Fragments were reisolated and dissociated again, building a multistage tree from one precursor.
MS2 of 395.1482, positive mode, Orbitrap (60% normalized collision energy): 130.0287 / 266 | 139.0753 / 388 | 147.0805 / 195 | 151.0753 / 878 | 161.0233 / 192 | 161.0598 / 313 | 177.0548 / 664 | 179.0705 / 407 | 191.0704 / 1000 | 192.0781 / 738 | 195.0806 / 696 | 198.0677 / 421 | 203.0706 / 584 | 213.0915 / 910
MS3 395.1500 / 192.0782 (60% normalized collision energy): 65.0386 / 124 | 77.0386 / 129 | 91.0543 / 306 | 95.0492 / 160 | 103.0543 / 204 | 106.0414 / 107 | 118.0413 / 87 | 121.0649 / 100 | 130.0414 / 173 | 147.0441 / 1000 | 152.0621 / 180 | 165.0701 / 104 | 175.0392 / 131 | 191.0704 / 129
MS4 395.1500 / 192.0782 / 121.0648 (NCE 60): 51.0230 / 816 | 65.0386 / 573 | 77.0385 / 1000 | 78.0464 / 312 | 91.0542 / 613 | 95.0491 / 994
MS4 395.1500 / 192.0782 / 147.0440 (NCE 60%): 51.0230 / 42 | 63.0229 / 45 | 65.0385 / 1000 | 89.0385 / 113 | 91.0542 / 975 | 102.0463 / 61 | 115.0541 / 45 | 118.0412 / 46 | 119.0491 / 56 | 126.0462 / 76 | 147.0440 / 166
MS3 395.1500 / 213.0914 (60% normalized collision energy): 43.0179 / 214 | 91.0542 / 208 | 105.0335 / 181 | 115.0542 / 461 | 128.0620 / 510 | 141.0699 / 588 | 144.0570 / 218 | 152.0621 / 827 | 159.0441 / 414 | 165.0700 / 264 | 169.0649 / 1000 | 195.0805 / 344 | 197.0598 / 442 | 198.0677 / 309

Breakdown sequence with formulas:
C23H23O6+, minus C12H11O3 gives C11H12O3+, minus C3H3O2 gives C8H9O+
C23H23O6+, minus C12H11O3 gives C11H12O3+, minus C2H5O gives C9H7O2+
C23H23O6+, minus C9H10O4 gives C14H13O2+
Adduct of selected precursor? [M+H]+. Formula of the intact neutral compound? C23H22O6. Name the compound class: Rotenoids. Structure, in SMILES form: COc1cc2c(cc1OC)C1C(=O)c3ccc4c(c3OC1CO2)C=CC(C)(C)O4. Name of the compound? Deguelin. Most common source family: Fabaceae.
